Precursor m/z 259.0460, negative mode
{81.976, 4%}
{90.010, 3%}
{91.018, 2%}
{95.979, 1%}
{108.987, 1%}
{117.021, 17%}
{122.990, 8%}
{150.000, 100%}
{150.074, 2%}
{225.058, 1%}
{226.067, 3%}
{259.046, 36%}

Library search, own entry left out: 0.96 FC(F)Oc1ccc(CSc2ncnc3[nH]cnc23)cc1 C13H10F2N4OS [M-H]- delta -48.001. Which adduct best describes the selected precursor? [M-H]-. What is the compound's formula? C12H9FN4S. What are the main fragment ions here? 150.000 C5H2N4S-; 117.021 C5HN4-. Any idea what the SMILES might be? Fc1cccc(CSc2ncnc3[nH]cnc23)c1. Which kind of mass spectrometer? Bruker timsTOF Pro 2. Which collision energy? 20/40/60 eV combined. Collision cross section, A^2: 155.6.
